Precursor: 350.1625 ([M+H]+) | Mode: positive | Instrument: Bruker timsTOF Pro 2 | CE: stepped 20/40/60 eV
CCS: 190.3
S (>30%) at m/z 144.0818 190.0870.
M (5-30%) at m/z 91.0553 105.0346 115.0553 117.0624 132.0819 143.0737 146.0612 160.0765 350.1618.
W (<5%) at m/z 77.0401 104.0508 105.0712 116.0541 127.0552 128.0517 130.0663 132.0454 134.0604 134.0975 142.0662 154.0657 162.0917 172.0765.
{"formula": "C19H19N5O2", "smiles": "O=C(Nc1ccc(-c2nnc[nH]2)cc1)c1ccccc1N1CCOCC1"}
